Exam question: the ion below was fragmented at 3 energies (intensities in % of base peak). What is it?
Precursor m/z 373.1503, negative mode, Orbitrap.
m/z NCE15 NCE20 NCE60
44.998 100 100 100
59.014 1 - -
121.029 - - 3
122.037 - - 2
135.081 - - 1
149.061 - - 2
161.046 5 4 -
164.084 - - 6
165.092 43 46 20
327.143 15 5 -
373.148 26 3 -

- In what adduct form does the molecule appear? [M+HCOO]-
- Which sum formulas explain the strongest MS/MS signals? 165.092 C10H13O2-; 44.998 CHO2-
- Molecular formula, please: C16H24O7
- Superclass/class: Prenol lipids / Terpene glycosides
- Canonical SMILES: CC(C)c1ccc(CO)cc1OC1OC(CO)C(O)C(O)C1O
